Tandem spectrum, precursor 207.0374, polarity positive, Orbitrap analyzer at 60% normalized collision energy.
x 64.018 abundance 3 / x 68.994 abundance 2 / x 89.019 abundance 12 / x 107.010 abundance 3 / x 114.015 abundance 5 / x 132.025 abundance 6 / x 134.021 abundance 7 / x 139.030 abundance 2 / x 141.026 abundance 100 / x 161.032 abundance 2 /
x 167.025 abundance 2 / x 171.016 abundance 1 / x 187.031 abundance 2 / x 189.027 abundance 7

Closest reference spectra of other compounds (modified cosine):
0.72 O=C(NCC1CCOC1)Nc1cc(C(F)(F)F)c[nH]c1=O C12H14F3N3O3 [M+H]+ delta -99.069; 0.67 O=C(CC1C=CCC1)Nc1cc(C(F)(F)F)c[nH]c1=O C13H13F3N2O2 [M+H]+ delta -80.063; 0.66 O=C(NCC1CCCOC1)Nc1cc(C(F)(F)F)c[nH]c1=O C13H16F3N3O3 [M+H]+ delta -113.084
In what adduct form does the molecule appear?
[M+H]+
Which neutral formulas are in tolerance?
C7H5F3N2O2 (-0.9 ppm), C12H8ClF (+1.3 ppm), C9H9ClF2O (-4.2 ppm), C10H4F2N2O (+4.6 ppm); 6 CHNOPSFCl formulas within 5 ppm
Which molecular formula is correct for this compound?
C7H5F3N2O2
What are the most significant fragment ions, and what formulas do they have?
189.027 C7H4F3N2O+; 141.026 C6H3F2N2+
Candidate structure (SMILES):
Nc1nccc(C(F)(F)F)c1C(=O)O
Exam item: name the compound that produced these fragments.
2-AMINO-4-(TRIFLUOROMETHYL)NICOTINIC ACID
